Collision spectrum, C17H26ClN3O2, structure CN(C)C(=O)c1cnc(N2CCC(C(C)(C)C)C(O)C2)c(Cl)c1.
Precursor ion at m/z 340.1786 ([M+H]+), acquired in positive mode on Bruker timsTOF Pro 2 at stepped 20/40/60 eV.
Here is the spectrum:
strong [over 30%]: 322.169 [C17H25ClN3O+] / 340.179 [C17H27ClN3O2+] / 212.059 [C9H11ClN3O+] / 238.075 [C11H13ClN3O+]
medium [5 to 30%]: 183.032 [C8H8ClN2O+] / 169.017 [C7H6ClN2O+] / 72.045 [C3H6NO+] / 210.043 [C9H9ClN3O+] / 200.059 [C8H11ClN3O+] / 294.137 [C15H21ClN3O+] / 195.033 [C9H8ClN2O+] / 111.995 [C5H3ClN+]
Ion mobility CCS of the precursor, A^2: 184.9
